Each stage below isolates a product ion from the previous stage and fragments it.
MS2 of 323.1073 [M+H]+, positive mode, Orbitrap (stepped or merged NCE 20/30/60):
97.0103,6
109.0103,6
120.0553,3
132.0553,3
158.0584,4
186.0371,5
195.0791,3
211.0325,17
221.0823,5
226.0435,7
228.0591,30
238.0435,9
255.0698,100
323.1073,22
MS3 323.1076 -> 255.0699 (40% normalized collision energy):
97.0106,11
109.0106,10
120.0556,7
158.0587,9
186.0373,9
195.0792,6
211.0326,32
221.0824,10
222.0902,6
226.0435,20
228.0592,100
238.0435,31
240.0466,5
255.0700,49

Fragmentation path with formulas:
C16H15N6S+ -(C3H4N2)-> C13H11N4S+
Chemical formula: C16H14N6S. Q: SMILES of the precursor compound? c1cnc2ncnc(NCC(c3ccsc3)n3cccn3)c2c1.
